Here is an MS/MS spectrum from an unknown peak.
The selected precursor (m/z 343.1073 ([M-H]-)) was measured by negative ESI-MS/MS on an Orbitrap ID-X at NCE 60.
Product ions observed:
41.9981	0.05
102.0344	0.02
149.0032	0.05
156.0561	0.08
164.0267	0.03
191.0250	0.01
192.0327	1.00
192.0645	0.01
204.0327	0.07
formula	C16H17ClN6O
smiles	Cc1nn(C)cc1C(=O)NCCc1nc(-c2ccc(Cl)cc2)n[nH]1
